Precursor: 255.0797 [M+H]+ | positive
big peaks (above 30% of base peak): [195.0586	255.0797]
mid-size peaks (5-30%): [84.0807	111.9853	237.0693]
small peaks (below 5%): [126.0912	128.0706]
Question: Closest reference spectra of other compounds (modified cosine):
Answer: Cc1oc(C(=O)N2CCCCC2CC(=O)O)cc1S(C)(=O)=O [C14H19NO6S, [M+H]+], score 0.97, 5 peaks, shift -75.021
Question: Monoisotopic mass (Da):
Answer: 254.0725
Question: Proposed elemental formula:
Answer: C11H14N2O3S
Question: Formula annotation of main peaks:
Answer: 237.0693 C11H13N2O2S+; 195.0586 C9H11N2OS+; 128.0706 C6H10NO2+; 111.9853 C4H2NOS+; 84.0807 C5H10N+
Question: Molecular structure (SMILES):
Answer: O=C(O)CC1CCCCN1C(=O)c1cncs1
Question: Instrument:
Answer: Orbitrap ID-X
Question: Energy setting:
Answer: NCE 20%
